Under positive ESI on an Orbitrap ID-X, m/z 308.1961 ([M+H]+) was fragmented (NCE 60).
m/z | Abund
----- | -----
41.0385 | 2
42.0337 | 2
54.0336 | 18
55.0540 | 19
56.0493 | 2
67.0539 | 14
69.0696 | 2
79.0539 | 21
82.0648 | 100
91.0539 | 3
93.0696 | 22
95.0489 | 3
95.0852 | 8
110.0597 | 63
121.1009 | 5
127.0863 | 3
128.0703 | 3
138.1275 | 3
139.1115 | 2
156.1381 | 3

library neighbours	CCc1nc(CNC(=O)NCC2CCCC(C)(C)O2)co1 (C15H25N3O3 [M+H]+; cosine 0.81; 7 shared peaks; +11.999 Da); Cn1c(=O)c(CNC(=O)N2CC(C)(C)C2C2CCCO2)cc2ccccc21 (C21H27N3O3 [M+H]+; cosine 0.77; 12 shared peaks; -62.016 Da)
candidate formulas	C10H26N7O2P (+0.9 ppm), C14H27F2N3S (-1.8 ppm), C16H25N3O3 (-2.5 ppm), C9H25N9OS (-4.7 ppm); 7 CHNOPSFCl formulas within 5 ppm
formula	C16H25N3O3
smiles	CCc1nc(CNC(=O)NC2CCOC23CCCCC3)co1
